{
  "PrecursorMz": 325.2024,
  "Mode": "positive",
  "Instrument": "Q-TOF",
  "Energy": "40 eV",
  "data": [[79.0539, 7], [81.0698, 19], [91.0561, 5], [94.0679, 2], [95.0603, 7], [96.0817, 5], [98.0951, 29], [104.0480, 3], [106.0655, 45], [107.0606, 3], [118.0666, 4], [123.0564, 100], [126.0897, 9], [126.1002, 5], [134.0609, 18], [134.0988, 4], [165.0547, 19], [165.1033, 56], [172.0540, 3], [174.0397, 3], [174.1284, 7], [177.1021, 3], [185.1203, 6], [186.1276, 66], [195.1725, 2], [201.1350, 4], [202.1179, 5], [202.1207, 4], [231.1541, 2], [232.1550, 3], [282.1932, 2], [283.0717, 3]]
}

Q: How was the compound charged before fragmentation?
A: [M+H]+
Q: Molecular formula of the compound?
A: C19H24N4O
Q: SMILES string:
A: c1ccc(C)nc1CN(CC#C)C(=O)c1c(C)nn(CCC)c1C
